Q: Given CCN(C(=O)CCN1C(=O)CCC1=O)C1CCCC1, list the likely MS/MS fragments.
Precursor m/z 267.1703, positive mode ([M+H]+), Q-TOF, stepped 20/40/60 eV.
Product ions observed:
Masse 114.1281, Int. 20 = C7H16N+ | Masse 126.0561, Int. 11 = C6H8NO2+ | Masse 154.0506, Int. 100 = C7H8NO3+ | Masse 199.1092, Int. 11 = C9H15N2O3+ | Masse 267.1700, Int. 43 = C14H23N2O3+
CCS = 162.1
